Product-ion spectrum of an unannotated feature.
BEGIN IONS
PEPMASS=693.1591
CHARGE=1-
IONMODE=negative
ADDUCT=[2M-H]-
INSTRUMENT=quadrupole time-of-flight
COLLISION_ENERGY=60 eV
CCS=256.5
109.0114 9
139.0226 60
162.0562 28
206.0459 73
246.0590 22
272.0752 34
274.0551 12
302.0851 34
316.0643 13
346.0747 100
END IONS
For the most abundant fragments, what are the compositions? 346.0747 C17H16NO5S-, 302.0851 C16H16NO3S-, 272.0752 C15H14NO2S-, 206.0459 C10H8NO4-, 139.0226 C7H7OS-. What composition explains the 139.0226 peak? C7H7OS-. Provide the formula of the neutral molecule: C17H17NO5S. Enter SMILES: COCc1cc(NC(=O)c2cc3c(s2)CCOC3)cc(C(=O)O)c1.
